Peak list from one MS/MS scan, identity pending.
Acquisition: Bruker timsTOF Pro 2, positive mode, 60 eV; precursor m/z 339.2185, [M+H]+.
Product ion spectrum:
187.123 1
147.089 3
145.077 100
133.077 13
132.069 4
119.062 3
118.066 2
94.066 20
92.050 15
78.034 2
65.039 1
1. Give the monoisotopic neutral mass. 338.2107
2. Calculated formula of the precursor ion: C20H27N4O+
3. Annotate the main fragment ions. 145.077 C9H9N2+; 133.077 C8H9N2+; 132.069 C8H8N2+; 94.066 C6H8N+; 92.050 C6H6N+
4. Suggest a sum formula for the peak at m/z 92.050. C6H6N+
5. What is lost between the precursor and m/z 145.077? C11H18N2O
6. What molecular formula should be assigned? C20H26N4O
7. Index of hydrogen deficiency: 10
8. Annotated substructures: amide; benzene ring; imidazole
9. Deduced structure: CC(CC(=O)NCCc1nc2ccccc2n1C(C)C)n1cccc1
